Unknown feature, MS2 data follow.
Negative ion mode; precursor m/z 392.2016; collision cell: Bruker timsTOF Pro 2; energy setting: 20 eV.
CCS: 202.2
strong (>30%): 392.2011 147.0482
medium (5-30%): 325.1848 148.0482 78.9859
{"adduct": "[M-H]-", "formula": "C20H31N3O3S", "smiles": "CC(CNC(=O)CC1(CS(C)(=O)=O)CC1)N1CCN(c2ccccc2)CC1", "name": "2-[1-(methanesulfonylmethyl)cyclopropyl]-N-[2-(4-phenylpiperazin-1-yl)propyl]acetamide"}
